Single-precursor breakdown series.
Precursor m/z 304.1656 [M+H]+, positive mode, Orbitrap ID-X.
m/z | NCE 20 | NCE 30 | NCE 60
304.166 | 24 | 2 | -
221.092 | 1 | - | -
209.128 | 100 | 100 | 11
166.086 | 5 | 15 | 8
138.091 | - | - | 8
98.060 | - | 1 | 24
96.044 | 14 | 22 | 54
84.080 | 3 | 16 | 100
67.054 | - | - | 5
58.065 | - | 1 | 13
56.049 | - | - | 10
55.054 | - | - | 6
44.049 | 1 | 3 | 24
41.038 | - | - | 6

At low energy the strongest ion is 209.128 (C11H17N2O2+), but at high energy 84.080 (C5H10N+) outgrows it.
FRAGMENTS	209.128 C11H17N2O2+, 166.086 C9H12NO2+, 98.060 C5H8NO+, 96.044 C5H6NO+, 84.080 C5H10N+, 58.065 C3H8N+, 44.049 C2H6N+
FORMULA	C16H21N3O3
SMILES	c1cccc(OC2CCN(C(=O)C3CC(=O)N(C)C3)CC2)n1
